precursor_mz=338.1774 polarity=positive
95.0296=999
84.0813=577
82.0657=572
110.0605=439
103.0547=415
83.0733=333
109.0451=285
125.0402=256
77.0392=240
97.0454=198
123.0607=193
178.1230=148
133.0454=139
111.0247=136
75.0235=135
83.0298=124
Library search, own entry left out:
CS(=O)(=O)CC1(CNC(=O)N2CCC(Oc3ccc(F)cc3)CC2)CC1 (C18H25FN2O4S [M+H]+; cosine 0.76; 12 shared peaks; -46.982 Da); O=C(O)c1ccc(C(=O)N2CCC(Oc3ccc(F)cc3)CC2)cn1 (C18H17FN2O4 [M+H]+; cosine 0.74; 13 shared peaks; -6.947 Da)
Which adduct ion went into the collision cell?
[M+H]+
What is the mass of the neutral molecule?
337.1689
What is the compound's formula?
C18H24FNO4
State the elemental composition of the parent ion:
C18H25FNO4+
Which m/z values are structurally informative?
109.0451 = fluorobenzyl
Structure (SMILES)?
O=C(CC1(O)CCOCC1)N1CCCC1COc1ccc(F)cc1
What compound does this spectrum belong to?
1-[(2S)-2-[(4-fluorophenoxy)methyl]pyrrolidin-1-yl]-2-(4-hydroxyoxan-4-yl)ethan-1-one
Which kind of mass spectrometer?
Bruker timsTOF Pro 2
Energy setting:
60 eV
CCS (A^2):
178.8
